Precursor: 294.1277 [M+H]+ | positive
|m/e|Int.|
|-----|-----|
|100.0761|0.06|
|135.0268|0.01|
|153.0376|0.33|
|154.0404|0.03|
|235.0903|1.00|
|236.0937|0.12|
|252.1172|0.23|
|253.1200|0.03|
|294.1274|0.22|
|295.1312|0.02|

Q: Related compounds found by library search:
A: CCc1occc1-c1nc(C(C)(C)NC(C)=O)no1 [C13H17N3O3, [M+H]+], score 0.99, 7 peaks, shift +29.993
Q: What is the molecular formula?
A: C14H19N3O2S
Q: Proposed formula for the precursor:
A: C14H20N3O2S+
Q: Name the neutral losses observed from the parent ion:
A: C2H2O (ketene) to 252.1172
Q: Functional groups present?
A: amide; thiophene
Q: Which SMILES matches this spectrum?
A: CC(=O)NC(C)(C)c1noc(-c2sccc2C(C)C)n1
Q: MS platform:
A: Bruker timsTOF Pro 2
Q: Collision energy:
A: 20 eV
Q: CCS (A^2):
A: 167.5
